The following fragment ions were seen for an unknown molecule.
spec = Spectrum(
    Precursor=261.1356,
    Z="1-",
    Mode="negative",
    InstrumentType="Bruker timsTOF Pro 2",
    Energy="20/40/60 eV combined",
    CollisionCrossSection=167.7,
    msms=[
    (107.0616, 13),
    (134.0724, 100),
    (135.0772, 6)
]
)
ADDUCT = [M-H]-
FORMULA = C13H18N4O2
SMILES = O=C(NCC1(CO)CC1)Nc1cnc(C2CC2)nc1
